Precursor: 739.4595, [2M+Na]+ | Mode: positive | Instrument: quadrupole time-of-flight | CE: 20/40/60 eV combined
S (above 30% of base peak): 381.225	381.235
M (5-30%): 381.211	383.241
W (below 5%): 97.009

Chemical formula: C20H30N4O2. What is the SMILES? CCn1c(=O)n(CC(=O)NC2CCN(C(C)(C)C)CC2)c2ccccc21. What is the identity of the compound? N-(1-tert-butylpiperidin-4-yl)-2-(3-ethyl-2-oxo-2,3-dihydro-1H-1,3-benzodiazol-1-yl)acetamide.
